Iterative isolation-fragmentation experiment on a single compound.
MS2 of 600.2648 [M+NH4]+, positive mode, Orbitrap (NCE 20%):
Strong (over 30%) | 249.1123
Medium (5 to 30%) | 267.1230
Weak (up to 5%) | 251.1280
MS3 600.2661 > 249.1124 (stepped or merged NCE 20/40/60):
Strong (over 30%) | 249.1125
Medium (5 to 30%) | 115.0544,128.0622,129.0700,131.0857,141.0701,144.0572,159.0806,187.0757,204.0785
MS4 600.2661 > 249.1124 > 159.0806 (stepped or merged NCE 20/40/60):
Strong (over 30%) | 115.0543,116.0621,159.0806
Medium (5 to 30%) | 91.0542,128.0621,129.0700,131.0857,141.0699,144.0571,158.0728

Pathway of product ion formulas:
C28H42NO13+ -(C14H25NO9)-> C14H17O4+ -(C3H6O3)-> C11H11O+
Give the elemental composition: C28H38O13
Pathway/superclass/class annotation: Shikimates and Phenylpropanoids; Lignans
Putative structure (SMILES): COc1cc(C2c3c(cc(OC)c(O)c3OC)CC(CO)C2COC2OC(CO)C(O)C(O)C2O)cc(OC)c1O
What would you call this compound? (-)-Lyoniresinol 9'-O-glucoside
Has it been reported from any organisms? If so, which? Acanthus ilicifolius, Cordiera sessilis, among others
